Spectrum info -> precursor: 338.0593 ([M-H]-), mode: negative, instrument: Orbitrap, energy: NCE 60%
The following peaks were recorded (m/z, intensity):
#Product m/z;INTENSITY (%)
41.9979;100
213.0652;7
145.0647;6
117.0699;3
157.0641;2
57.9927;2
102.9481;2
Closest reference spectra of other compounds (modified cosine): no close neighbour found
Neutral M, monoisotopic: 339.0678
Candidate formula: C17H13N3O3S
Give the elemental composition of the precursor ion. C17H12N3O3S-
Annotated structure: Cc1ccc2c(C)c(C(=O)Nc3nonc3-c3cccs3)oc2c1
Name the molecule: 3,6-dimethyl-N-[4-(2-thienyl)-1,2,5-oxadiazol-3-yl]-1-benzofuran-2-carboxamide
